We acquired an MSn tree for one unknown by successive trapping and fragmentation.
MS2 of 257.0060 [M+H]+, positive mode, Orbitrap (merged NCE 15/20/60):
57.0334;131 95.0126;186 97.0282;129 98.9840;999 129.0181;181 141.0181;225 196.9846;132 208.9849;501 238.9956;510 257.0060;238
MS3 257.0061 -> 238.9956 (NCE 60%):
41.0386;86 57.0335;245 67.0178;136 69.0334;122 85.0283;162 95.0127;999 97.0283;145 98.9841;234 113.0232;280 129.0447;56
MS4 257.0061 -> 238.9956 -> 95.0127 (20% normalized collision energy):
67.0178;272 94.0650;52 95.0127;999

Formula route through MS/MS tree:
C6H10O9P+ -(H2O)-> C6H8O8P+ -(CH5O6P)-> C5H3O2+
- Deduce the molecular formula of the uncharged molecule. C6H9O9P
- What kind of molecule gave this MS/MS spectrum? Dihydrofurans / Furanones
- SMILES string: O=C1OC(C(O)CO)C(O)=C1OP(=O)(O)O
- Title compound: L-Ascorbic acid 2-phosphate
